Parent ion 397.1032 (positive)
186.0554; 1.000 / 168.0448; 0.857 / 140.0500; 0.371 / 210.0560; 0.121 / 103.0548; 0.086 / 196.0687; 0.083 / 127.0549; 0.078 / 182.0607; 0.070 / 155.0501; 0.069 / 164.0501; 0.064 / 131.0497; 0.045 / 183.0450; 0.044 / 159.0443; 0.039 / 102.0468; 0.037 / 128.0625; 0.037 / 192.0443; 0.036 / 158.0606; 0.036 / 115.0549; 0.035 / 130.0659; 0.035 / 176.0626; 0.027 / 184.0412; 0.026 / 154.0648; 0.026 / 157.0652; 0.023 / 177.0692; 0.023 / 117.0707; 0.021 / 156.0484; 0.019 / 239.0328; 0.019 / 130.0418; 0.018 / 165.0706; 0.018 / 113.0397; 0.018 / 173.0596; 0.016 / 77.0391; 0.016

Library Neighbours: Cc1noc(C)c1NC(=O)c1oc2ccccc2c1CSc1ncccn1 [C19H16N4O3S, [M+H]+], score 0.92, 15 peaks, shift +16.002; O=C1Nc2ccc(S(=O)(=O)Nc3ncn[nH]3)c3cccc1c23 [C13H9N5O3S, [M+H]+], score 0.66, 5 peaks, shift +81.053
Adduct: [M+H]+
Neutral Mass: 396.0944
Formula: C21H17FN2O3S
Smiles: Cc1noc(C)c1NC(=O)c1oc2ccccc2c1CSc1ccccc1F
Name: N-(3,5-dimethyl-1,2-oxazol-4-yl)-3-{[(2-fluorophenyl)sulfanyl]methyl}-1-benzofuran-2-carboxamide
Instrument: Bruker timsTOF Pro 2
Collision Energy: 60 eV
Ccs: 190.9
